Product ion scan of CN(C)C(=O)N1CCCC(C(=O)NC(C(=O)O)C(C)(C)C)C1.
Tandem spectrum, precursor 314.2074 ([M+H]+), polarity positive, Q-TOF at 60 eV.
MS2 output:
72.045   59 | 80.049   10 | 84.081   100 |
86.098   74 | 94.065   20 | 110.061   9 |
112.077   31 | 128.071   33
Ion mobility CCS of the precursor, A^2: 175.9
